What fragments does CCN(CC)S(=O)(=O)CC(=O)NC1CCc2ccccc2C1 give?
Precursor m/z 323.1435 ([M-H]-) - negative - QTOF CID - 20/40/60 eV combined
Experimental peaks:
high, above 30% of base peak: m/z 150.059 / 202.088
mid, 5-30%: m/z 63.963 / 78.986 / 122.028 / 250.054 / 323.143
low, below 5%: m/z 76.970 / 172.076 / 174.095 / 222.058
CCS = 178.6
